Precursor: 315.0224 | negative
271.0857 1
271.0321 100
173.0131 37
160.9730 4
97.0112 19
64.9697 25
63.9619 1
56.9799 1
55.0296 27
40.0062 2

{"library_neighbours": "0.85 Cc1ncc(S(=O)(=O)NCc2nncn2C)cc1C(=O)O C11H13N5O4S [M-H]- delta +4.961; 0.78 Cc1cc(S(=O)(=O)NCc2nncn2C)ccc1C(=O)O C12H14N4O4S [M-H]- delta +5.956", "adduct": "[M-H]-", "candidate_formulas": "C10H12N4O4S2 (-1.0 ppm), C10H18ClO5PS (-1.4 ppm), C10H4N8O5 (-2.5 ppm), C8H13ClN2O9 (-4.1 ppm); 46 CHNOPSFCl formulas within 5 ppm", "formula": "C10H12N4O4S2", "fragments": "271.0321 C9H11N4O2S2-; 173.0131 C4H5N4O2S-; 160.9730 C5H5O2S2-; 97.0112 C5H5S-; 64.9697 HO2S-", "groups": "carboxylic acid; sulfonamide; thiophene", "smiles": "Cc1csc(C(=O)O)c1S(=O)(=O)NCc1nncn1C", "instrument": "Orbitrap ID-X", "collision_energy": "NCE 15/20/60 merged"}
